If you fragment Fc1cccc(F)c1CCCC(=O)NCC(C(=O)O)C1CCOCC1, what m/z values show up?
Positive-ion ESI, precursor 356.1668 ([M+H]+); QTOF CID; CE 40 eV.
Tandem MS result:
67.0549  47 "C5H7+", 77.0392  23, 81.0703  33 "C6H9+", 83.0497  107 "C5H7O+"
91.0547  29 "C7H7+", 93.0702  64 "C7H9+", 95.0496  875 "C6H7O+", 95.0860  53 "C7H11+"
97.0654  78 "C6H9O+", 111.0809  25 "C7H11O+", 127.0356  1000 "C7H5F2+", 127.0759  91 "C7H11O2+"
139.0757  229 "C8H11O2+", 155.0670  59 "C9H9F2+", 156.1018  34 "C8H14NO2+", 157.0861  20 "C8H13O3+"
183.0619  121 "C10H9F2O+", 200.0888  33 "C10H12F2NO+"
Ion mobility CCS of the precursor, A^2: 181.3
